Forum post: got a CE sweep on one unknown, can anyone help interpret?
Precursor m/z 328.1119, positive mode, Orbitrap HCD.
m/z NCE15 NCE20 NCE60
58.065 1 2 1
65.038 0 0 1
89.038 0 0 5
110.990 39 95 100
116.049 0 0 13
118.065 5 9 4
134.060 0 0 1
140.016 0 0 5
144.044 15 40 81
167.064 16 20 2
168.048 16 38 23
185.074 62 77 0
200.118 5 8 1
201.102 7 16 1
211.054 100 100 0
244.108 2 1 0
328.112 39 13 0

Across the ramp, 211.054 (C9H11N2O2S+) is the base peak at the low end and 110.990 (C5H3OS+) at the high end.
How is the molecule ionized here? [M+H]+. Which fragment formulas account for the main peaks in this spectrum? 211.054 C9H11N2O2S+; 201.102 C12H13N2O+; 185.074 C8H13N2OS+; 168.048 C8H10NOS+; 167.064 C8H11N2S+; 144.044 C9H6NO+; 116.049 C8H6N+; 110.990 C5H3OS+. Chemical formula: C17H17N3O2S. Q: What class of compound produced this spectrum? Indolecarboxylic acids and derivatives. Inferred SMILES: O=C(NCCCNC(=O)c1cccs1)c1cc2ccccc2[nH]1.
